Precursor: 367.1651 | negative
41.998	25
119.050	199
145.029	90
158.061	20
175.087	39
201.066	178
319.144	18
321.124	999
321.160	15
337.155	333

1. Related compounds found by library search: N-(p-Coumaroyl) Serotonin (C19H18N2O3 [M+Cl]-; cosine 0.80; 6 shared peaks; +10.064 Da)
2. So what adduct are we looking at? [M-H]-
3. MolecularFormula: C21H24N2O4
4. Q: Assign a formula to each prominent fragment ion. 337.155 C20H21N2O3-, 321.124 C19H17N2O3-, 119.050 C8H7O-
5. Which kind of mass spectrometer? Orbitrap ID-X
6. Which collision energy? NCE 30
